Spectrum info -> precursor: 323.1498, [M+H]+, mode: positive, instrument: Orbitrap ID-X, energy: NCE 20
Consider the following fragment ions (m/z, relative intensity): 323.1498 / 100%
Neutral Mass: 322.1430
Candidate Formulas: C15H22ClF3N2 (+0.5 ppm), C18H18N4O2 (-1.4 ppm), C17H22O6 (+2.7 ppm), C11H18N10S (-3.5 ppm); 21 CHNOPSFCl formulas within 5 ppm
Formula: C18H18N4O2
